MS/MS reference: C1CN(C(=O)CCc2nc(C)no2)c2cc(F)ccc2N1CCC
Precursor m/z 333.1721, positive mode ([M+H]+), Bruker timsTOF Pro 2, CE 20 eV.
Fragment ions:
139.0507, 1000 [C6H7N2O2+]
333.1733, 264 [C17H22FN4O2+]
195.1296, 190 [C11H16FN2+]
194.1223, 149 [C11H15FN2+]
275.1197, 30
CCS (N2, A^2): 176.8
